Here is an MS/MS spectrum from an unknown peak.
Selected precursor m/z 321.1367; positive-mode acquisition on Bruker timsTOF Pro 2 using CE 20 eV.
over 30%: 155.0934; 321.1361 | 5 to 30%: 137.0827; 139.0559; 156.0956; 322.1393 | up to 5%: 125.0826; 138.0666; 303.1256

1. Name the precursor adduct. [M+H]+
2. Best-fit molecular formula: C15H17FN4O3
3. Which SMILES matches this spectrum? COc1ccc(F)cc1CC(=O)NC1CCOC1c1ncn[nH]1
